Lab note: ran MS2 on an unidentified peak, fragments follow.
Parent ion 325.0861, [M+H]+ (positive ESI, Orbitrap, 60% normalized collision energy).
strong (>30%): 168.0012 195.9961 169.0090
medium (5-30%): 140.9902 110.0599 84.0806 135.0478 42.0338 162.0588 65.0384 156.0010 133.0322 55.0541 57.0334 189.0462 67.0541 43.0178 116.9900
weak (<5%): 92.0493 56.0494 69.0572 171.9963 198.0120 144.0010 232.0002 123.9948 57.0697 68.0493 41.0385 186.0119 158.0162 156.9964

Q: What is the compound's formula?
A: C14H14ClFN4O2
Q: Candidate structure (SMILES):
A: CCC1(O)CN(C(=O)c2cn(-c3cccc(Cl)c3F)nn2)C1
